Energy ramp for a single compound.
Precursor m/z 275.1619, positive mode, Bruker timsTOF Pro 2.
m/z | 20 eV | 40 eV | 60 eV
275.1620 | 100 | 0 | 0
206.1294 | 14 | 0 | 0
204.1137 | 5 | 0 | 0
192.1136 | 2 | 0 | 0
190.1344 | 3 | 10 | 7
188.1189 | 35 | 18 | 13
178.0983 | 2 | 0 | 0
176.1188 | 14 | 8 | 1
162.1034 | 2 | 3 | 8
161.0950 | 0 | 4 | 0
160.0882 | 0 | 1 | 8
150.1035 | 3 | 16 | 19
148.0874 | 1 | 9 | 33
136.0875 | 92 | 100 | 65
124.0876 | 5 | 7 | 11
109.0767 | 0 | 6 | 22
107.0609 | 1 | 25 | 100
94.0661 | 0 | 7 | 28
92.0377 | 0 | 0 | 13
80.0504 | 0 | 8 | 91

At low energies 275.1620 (C13H19N6O+) dominates the spectrum; 107.0609 (C6H7N2+) does so at high energies.
adduct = [M+H]+
formula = C13H18N6O
smiles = Cc1cnc(N2CCC(O)(Cn3ccnn3)C2)nc1C
